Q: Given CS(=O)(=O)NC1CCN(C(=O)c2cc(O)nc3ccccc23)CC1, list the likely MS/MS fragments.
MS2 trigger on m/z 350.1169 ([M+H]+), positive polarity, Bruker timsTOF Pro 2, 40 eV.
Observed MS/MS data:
strong (>30%): 116.050 [C8H6N+] 144.045 [C9H6NO+] 172.040 [C10H6NO2+]
medium (5-30%): 158.062 213.064 [C12H9N2O2+] 213.068 255.114 [C15H15N2O2+]
weak (<5%): 82.064 [C5H8N+] 171.069
CCS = 172.8
